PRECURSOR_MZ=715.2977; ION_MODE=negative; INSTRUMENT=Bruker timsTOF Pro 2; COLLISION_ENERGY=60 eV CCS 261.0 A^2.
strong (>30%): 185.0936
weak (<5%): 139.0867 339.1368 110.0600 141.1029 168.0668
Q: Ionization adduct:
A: [2M-H]-
Q: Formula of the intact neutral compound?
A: C19H22N2O5
Q: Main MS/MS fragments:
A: 339.1368 C19H19N2O4-, 185.0936 C8H13N2O3-, 141.1029 C7H13N2O-, 139.0867 C7H11N2O-, 110.0600 C6H8NO-
Q: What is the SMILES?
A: CNC(=O)C1CCC(C(=O)O)N(C(=O)Cc2coc3ccc(C)cc23)C1
Q: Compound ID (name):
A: (2S,5S)-1-[2-(5-methyl-1-benzofuran-3-yl)acetyl]-5-(methylcarbamoyl)piperidine-2-carboxylic acid
